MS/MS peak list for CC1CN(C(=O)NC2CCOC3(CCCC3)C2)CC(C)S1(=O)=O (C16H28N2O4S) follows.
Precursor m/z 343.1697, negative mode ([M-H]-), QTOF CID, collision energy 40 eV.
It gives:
63.9636:63
64.9728:16
83.0505:13
162.0596:100
237.1535:6
237.1602:33
237.1761:7
CCS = 185.9
